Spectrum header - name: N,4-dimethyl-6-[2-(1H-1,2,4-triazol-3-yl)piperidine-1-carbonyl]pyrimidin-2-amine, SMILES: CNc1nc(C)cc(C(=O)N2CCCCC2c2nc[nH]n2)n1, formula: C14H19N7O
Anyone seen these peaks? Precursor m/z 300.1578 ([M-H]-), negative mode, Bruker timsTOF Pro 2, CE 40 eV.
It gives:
134.0732/100%[C7H8N3-]  118.0414/35%[C6H4N3-]  177.0788/25%[C8H9N4O-]  122.0730/14%[C6H8N3-]  107.0491/9%  165.0783/7%[C7H9N4O-]  132.0574/7%[C7H6N3-]  81.0339/5%[C5H5O-]
149.0835/4%[C7H9N4-]  120.0559/3%[C6H6N3-]  148.0522/3%[C7H6N3O-]  133.0283/3%
Collision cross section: 175.7
